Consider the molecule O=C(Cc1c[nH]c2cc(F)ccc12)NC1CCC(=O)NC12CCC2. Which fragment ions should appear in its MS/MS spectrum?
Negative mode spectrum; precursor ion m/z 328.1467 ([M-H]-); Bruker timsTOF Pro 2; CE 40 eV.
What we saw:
mass=148.056;height=100, mass=146.041;height=84, mass=328.147;height=16, mass=300.115;height=12, mass=125.072;height=9, mass=191.064;height=6, mass=257.112;height=5, mass=174.036;height=5
Collision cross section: 184.6
